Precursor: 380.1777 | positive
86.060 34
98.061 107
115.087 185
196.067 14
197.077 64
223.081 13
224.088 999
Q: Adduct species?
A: [M+H]+
Q: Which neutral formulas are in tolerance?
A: C13H24F2N7O2P (+1.9 ppm), C22H22FN3O2 (+2.2 ppm), C15H29ClF3NO4 (-8.7 ppm); 78 CHNOPSFCl formulas within 10 ppm
Q: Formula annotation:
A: C22H22FN3O2
Q: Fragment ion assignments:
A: 224.088 C15H11FN+, 115.087 C5H11N2O+, 98.061 C5H8NO+
Q: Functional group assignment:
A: amide; benzene ring; indole; pyrrolidine; aryl fluoride
Q: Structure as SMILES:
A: NC(=O)C1CCN(C(=O)CCc2c(-c3ccc(F)cc3)[nH]c3ccccc23)C1
Q: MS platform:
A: Bruker timsTOF Pro 2
Q: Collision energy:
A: 40 eV
Q: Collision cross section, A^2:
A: 181.2
